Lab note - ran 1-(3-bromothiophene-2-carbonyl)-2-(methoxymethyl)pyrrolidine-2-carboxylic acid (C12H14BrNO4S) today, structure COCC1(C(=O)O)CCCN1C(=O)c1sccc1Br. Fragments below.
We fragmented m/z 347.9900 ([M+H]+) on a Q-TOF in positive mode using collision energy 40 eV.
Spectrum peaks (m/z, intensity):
82.065 31 C5H8N+
114.092 128 C6H12NO+
188.901 999 C5H2BrOS+
223.068 27 C11H13NO2S+
315.965 65 C11H11BrNO3S+
Ion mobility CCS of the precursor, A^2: 224.3
